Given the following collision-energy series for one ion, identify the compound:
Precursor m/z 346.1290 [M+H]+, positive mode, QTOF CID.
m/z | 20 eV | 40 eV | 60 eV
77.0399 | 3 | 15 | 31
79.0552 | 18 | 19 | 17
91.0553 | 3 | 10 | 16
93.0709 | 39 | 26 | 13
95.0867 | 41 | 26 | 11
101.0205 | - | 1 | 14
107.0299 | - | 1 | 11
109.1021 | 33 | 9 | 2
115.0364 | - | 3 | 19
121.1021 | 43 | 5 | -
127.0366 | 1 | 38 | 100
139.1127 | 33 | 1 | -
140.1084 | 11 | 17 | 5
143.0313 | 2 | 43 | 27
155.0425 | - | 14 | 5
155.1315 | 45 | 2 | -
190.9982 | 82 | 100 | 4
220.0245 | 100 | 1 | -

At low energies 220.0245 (C8H8F2NO2S+) dominates the spectrum; 127.0366 (C7H5F2+) does so at high energies.
{"fragments": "220.0245 C8H8F2NO2S+; 190.9982 C7H5F2O2S+; 155.1315 C9H17NO+; 140.1084 C8H14NO+; 139.1127 C9H15O+; 127.0366 C7H5F2+; 115.0364 C6H5F2+; 109.1021 C8H13+", "formula": "C16H21F2NO3S", "smiles": "Cc1cc(S(=O)(=O)NCC2CCOC3(CCC3)C2)c(F)cc1F", "name": "2,4-difluoro-5-methyl-N-({5-oxaspiro[3.5]nonan-8-yl}methyl)benzene-1-sulfonamide"}
